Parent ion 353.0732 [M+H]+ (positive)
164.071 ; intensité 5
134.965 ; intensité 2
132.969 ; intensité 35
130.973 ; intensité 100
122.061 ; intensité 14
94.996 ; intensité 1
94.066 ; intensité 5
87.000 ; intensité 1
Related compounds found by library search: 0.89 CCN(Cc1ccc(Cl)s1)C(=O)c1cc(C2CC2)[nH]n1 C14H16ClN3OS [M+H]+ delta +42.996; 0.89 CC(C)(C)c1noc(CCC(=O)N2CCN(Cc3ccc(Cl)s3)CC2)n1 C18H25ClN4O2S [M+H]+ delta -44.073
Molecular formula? C16H17ClN2O3S
Major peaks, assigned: 164.071 C9H10NO2+, 130.973 C5H4ClS+, 122.061 C7H8NO+
Substructure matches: amide; benzene ring; thiophene; aryl chloride
Identified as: N-[(5-chlorothiophen-2-yl)methyl]-2-(4-acetamidophenoxy)-N-methylacetamide
Top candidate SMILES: CC(=O)Nc1ccc(OCC(=O)N(C)Cc2ccc(Cl)s2)cc1
Instrument: Bruker timsTOF Pro 2
Energy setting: 40 eV
Collision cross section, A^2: 186.5
